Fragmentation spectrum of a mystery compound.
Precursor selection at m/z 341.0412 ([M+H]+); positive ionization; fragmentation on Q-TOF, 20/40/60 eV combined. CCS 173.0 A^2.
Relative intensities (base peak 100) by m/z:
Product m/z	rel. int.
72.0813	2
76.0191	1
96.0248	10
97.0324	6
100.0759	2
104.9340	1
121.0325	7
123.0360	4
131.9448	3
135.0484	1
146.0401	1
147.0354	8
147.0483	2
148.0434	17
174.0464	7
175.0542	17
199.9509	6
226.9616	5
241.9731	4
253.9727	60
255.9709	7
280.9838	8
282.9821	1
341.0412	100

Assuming [M+H]+, subtracting the adduct gives 341.0412 - 1.0073 = 340.0339 Da for the neutral.
Allowing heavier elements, C13H14BrFN4O fits at +1.2 ppm (RDBE 8).
Annotated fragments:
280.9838 C10H7BrFN4+, loss of C3H8O
253.9727 C9H6BrFN3+, loss of C4H9NO
241.9731 C8H6BrFN3+, loss of C5H9NO
174.0464 C9H5FN3+, loss of C4H10BrNO
147.0354 C8H4FN2+, loss of C5H11BrN2O
97.0324 C5H4FN+, loss of C8H11BrN3O
96.0248 C5H3FN+, loss of C8H12BrN3O
Match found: C13H14BrFN4O / CCCNC(=O)Cn1cc(Br)c(-c2ccc(F)cn2)n1
